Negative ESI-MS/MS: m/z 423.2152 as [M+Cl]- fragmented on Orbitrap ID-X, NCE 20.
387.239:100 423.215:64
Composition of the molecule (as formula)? C21H32N4O3
SMILES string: CC(C)(C)C(=O)Nc1ccc(C(=O)NCCNC(=O)NC2CCCCC2)cc1
Common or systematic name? N-(2-(3-cyclohexylureido)ethyl)-4-pivalamidobenzamide
